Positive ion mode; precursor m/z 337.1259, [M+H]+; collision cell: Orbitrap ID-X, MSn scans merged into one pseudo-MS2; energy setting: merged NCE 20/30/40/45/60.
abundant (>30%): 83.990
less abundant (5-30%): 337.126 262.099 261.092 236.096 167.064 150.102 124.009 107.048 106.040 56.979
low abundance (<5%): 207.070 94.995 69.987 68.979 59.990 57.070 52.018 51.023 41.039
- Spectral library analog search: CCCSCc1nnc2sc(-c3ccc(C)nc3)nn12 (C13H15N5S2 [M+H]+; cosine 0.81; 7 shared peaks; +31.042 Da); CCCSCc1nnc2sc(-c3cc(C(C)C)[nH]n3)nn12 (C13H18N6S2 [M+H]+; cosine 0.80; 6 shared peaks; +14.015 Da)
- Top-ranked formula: C14H20N6S2
- Structural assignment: CC(C)Cc1cc(-c2nn3c(CSC(C)C)nnc3s2)n[nH]1
